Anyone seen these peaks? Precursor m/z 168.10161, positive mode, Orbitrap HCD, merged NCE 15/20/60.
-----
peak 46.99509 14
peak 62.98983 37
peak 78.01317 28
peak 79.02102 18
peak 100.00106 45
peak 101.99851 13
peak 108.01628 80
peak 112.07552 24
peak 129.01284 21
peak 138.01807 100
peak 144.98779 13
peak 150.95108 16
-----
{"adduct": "[M+H-H2O]+", "formula": "C9H15NO3", "smiles": "O=C(CC)NC1CCC(C(=O)O)C1"}
